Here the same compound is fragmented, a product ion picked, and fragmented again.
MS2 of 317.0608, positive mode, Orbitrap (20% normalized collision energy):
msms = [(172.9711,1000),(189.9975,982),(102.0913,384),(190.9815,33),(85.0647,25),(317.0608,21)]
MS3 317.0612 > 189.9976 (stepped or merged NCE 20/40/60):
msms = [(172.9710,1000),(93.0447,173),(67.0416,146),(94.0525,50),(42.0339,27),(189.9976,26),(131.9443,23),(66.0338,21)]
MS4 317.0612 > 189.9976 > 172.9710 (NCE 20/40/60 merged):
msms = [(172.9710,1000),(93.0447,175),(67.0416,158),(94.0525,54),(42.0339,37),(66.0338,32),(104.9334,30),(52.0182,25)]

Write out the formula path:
C11H18BrN4O2+ -(C6H9NO2)-> C5H9BrN3+ -(H3N)-> C5H6BrN2+
ADDUCT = [M+H]+
FORMULA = C11H17BrN4O2
SMILES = Cn1cc(Br)c(CNC(=O)NC2CCCOC2)n1
